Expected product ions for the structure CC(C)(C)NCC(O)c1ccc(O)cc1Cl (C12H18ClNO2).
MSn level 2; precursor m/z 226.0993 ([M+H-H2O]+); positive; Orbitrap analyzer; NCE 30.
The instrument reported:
57.070 84 C4H9+
134.060 355 C8H8NO+
135.067 29 C8H9NO+
170.037 999 C8H9ClNO+
